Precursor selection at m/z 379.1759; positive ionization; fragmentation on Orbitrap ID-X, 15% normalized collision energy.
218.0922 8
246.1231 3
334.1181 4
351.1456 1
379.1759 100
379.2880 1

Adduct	[M+H]+
Formula	C21H22N4O3
Rdbe	13
Smiles	CCOc1ncc(C)c2c1C(c1ccc(C#N)cc1OC)C(C(N)=O)=C(C)N2
Name	Finerenone
